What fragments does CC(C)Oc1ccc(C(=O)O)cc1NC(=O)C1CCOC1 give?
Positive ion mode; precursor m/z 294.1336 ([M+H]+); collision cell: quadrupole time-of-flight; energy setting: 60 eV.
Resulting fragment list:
Peak m/z:
80.0503; 96.0452; 108.0452; 124.0399; 136.0402; 158.0604; 176.0346; 204.0662
int:
100; 19; 80; 33; 42; 9; 11; 11
